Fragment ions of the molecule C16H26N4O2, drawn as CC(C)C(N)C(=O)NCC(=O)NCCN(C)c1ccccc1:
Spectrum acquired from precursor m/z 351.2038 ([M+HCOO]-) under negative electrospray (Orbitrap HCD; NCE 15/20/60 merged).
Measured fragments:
305.1983: 100 = C16H25N4O2-
155.0820: 2 = C7H11N2O2-
125.0714: 2 = C6H9N2O-
106.0657: 33 = C7H8N-
99.0559: 3 = C4H7N2O-
44.9977: 43
